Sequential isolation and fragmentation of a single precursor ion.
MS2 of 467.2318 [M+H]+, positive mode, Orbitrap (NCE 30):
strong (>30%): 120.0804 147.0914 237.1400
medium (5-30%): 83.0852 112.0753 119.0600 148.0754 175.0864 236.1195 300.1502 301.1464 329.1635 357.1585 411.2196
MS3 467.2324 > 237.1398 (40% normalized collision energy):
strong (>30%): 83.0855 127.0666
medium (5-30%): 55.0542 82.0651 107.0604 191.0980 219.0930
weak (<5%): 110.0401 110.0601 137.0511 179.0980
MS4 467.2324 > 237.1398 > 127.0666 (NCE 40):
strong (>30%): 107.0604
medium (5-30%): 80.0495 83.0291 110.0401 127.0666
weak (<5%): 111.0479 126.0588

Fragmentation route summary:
C23H28FN8O2+ -(C10H10N6O)-> C13H18FN2O+ -(C7H10O)-> C6H8FN2+
formula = C23H27FN8O2
smiles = O=C(Nc1ccc(F)c(NC(=O)C2CCCCC2)c1)C1CCN(c2ccc3nnnn3n2)CC1
